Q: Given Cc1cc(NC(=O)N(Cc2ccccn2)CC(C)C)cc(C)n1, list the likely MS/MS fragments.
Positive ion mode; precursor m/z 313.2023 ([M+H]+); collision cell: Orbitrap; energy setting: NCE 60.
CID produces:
high, > 30 %: 149.0706 [C8H9N2O+]
mid, 5–30 %: 110.0598 [C6H8NO+] 109.0757 [C6H9N2+]
low, ≤ 5 %: 165.1385 [C10H17N2+] 80.0492 [C5H6N+] 57.0697 [C4H9+]
